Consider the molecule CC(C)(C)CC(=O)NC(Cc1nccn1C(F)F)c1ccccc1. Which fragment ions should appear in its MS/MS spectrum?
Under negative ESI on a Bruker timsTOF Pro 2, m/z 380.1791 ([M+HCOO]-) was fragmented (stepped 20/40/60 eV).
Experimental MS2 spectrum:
81.046=13;91.031=6;114.093=20;131.043=4;186.104=27;284.179=53;334.175=100
Ion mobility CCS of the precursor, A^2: 186.2
